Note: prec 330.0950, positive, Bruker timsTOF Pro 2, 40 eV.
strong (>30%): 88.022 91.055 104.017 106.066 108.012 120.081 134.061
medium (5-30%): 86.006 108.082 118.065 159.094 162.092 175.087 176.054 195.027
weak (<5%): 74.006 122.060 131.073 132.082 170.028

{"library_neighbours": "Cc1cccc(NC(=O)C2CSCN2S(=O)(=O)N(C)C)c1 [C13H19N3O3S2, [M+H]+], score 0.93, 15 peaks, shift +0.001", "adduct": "[M+H]+", "formula": "C13H19N3O3S2", "fragments": "120.081 C8H10N+, 108.012 C2H6NO2S+, 106.066 C7H8N+, 91.055 C7H7+, 88.022 C3H6NS+", "smiles": "Cc1ccccc1NC(=O)C1CSCN1S(=O)(=O)N(C)C"}
